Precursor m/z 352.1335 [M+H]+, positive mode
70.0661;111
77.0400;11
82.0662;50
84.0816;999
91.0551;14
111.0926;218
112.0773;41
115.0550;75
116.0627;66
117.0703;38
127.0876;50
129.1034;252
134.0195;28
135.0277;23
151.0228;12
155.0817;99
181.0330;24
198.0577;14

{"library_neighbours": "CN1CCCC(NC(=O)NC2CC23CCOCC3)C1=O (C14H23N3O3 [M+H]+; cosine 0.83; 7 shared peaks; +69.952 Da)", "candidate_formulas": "C11H24F2NO7P (+1.1 ppm), C16H21N3O4S (+2.7 ppm), C11H21F4N3O3S (+6.4 ppm), C22H16F3N (+7.8 ppm), C14H20F3N3O2S (+9.7 ppm); 75 CHNOPSFCl formulas within 10 ppm", "formula": "C16H21N3O4S", "smiles": "CN1CCCC(NC(=O)NCC2CS(=O)(=O)c3ccccc32)C1=O", "instrument": "Bruker timsTOF Pro 2", "collision_energy": "60 eV", "ccs": "176.3"}
